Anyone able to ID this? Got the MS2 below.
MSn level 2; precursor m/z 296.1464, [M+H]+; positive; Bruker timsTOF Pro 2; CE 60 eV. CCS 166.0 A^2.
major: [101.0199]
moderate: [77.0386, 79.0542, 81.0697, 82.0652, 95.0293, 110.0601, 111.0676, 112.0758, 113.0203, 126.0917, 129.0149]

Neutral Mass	295.1384
Precursor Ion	C16H20F2NO2+
Fragments	129.0149 C6H3F2O+, 113.0203 C6H3F2+, 112.0758 C6H10NO+, 110.0601 C6H8NO+, 101.0199 C5H3F2+, 95.0293 C6H4F+, 79.0542 C6H7+, 77.0386 C6H5+
Diagnostic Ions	77.0386 = phenyl
Formula	C16H19F2NO2
Rdbe	7
Smiles	C#CCC(C)(C)C(=O)NC(C)COc1ccc(F)cc1F
